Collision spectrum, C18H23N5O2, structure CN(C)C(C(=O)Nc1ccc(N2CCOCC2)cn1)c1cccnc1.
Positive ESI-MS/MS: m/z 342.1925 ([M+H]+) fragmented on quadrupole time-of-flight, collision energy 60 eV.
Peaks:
92.050 12 C6H6N+
119.061 13 C7H7N2+
135.092 100 C8H11N2+
178.098 15 C9H12N3O+
182.073 12 C11H8N3+
184.088 36 C11H10N3+
269.141 16 C15H17N4O+
